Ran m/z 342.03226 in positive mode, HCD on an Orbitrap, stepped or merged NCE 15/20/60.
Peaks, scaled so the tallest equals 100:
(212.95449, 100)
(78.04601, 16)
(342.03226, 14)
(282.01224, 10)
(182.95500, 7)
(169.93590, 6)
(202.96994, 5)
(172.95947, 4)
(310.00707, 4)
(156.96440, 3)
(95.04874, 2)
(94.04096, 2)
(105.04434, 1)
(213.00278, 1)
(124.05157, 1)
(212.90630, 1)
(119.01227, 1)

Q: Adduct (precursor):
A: [M+H]+
Q: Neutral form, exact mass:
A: 341.0263
Q: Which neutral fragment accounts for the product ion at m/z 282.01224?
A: C2H4O2
Q: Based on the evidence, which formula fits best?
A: C14H16BrNO4
Q: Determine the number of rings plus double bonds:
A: 7
Q: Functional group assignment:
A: ester, amide, methoxy, benzene ring, pyrrolidine, aryl bromide
Q: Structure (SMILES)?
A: COC(=O)C1CCCN1C(=O)c1ccc(OC)c(Br)c1
Q: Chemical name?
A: methyl 1-(3-bromo-4-methoxybenzoyl)-2-pyrrolidinecarboxylate
